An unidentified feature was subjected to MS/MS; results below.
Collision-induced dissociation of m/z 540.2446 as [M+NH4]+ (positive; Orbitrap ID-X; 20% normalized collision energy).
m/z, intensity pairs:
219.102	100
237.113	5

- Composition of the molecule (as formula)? C26H34O11
- Identify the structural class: Lignans, neolignans and related compounds > Lignan glycosides
- Give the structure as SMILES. COc1cc(C2c3cc(O)c(OC)cc3CC(COC3OC(CO)C(O)C(O)C3O)C2CO)ccc1O
